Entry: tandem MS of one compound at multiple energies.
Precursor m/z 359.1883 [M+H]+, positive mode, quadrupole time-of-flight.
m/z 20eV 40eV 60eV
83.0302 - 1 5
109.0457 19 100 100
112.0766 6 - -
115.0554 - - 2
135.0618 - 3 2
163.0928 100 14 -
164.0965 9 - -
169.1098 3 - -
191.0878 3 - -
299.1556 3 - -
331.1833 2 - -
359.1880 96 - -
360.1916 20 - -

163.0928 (C11H12F+) rules the low-energy spectrum, and 109.0457 (C7H6F+) rules the high-energy one.
Fragmentation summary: 163.0928 C11H12F+; 109.0457 C7H6F+. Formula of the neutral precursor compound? C19H23FN4O2. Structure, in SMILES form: COC1CN(C(=O)C2(Cc3cccc(F)c3)CCC2)CC1c1c[nH]nn1. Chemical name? 4-[(3S,4S)-1-{1-[(3-fluorophenyl)methyl]cyclobutanecarbonyl}-4-methoxypyrrolidin-3-yl]-1H-1,2,3-triazole.
